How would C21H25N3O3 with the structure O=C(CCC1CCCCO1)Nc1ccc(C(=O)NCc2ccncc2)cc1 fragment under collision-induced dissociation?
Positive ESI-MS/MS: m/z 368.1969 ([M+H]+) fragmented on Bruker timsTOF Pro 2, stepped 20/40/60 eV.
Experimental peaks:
strong (>30%): 81.070 [C6H9+] 95.086 [C7H11+] 97.065 [C6H9O+] 120.045 [C7H6NO+] 123.081 [C8H11O+] 141.092 [C8H13O2+] 228.113 [C13H14N3O+] 368.197 [C21H26N3O3+]
CCS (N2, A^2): 208.8
